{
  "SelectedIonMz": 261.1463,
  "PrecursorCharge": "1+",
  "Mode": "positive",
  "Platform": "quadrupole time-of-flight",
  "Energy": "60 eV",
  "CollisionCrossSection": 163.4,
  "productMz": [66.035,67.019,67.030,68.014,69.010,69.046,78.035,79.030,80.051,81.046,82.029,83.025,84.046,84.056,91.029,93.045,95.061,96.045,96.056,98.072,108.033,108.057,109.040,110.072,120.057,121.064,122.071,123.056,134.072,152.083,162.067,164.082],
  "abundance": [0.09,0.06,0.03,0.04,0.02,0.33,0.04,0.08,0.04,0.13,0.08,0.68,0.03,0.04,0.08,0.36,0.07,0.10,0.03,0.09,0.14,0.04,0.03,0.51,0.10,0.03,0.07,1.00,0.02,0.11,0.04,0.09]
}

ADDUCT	[M+H]+
FORMULA	C12H16N6O
SMILES	COc1cc(C)nc(N2CC(c3n[nH]c(C)n3)C2)n1
